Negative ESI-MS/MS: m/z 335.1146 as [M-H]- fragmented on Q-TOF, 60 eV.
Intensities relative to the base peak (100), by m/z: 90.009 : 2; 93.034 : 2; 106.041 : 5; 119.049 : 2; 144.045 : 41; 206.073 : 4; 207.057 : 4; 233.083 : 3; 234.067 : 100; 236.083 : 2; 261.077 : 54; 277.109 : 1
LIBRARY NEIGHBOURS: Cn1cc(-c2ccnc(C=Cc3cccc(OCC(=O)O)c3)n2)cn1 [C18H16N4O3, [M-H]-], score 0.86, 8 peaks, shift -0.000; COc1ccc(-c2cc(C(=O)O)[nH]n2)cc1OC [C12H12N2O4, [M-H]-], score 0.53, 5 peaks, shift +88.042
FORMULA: C18H16N4O3
FRAGMENTS: 261.077 C15H9N4O-, 207.057 C13H7N2O-
GROUPS: carboxylic acid, benzene ring, pyrazole, pyrimidine
SMILES: n1c(-c2cnn(C)c2)ccnc1C=Cc1ccc(OCC(=O)O)cc1
